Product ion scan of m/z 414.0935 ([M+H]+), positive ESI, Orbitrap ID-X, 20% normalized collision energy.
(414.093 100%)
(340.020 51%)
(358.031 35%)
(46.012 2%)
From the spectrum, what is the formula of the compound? C20H19N3O3S2
Formula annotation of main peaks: 358.031 C16H12N3O3S2+, 340.020 C16H10N3O2S2+
Annotation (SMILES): CC(C)(C)S(=O)(=O)c1cc2c(Nc3ccc4scnc4c3)ccnc2cc1O
